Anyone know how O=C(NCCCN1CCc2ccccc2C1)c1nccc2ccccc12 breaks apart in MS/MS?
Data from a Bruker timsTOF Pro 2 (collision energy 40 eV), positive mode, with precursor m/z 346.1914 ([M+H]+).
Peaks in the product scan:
	128.0500 , 63
	130.0645 , 3
	146.0970 , 4
	155.0608 , 15
	156.0450 , 38
	172.1129 , 2
	174.1279 , 3
	185.0715 , 100
	195.0925 , 3
	199.0868 , 3
	213.1029 , 47
